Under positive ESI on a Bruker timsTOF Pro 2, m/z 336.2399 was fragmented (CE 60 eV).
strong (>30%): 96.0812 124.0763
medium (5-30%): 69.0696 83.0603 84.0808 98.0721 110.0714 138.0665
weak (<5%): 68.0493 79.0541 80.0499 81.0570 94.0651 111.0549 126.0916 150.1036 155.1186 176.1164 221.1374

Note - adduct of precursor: [M+H]+. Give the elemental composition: C17H29N5O2. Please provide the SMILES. Cc1cc(NC(=O)CN2CCCCC2CC(N)=O)n(C(C)(C)C)n1.
